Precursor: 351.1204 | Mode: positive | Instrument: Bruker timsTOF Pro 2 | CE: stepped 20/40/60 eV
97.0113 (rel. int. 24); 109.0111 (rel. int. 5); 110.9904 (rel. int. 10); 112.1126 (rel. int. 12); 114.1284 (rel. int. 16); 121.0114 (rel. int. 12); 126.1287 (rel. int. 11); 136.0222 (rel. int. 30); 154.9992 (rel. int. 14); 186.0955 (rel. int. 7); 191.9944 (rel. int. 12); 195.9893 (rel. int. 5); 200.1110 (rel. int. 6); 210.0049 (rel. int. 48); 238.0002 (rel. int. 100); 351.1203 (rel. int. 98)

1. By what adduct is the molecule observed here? [M+H]+
2. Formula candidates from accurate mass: C16H22Cl2F2N2 (+0.9 ppm), C10H20F2N2O9 (-1.6 ppm), C17H22N2O2S2 (+2.4 ppm), C9H24ClN4O6P (+2.6 ppm), C10H19FN8OS2 (+6.8 ppm); 101 CHNOPSFCl formulas within 10 ppm
3. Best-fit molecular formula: C17H22N2O2S2
4. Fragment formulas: 238.0002 C10H8NO2S2+, 210.0049 C9H8NOS2+, 136.0222 C7H6NS+
5. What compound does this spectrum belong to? 1-(4-methylazepan-1-yl)-2-({[5-(thiophen-2-yl)-1,2-oxazol-3-yl]methyl}sulfanyl)ethan-1-one
6. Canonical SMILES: CC1CCCN(C(=O)CSCc2cc(-c3cccs3)on2)CC1
